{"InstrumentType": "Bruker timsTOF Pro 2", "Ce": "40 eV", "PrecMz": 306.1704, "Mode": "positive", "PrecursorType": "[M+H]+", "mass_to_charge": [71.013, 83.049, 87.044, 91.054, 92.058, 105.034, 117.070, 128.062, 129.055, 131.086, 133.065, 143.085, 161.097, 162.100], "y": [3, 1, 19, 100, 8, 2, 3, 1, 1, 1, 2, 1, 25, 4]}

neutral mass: 305.1627
precursor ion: C17H24NO4+
fragments: 161.097 C11H13O+; 91.054 C7H7+; 87.044 C4H7O2+; 71.013 C3H3O2+
diagnostic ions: 91.054 = benzyl/tropylium
formula: C17H23NO4
rdbe: 7
groups: amide; benzene ring
smiles: O=C(CC1OCCCO1)NC(c1ccccc1)C1CCCO1
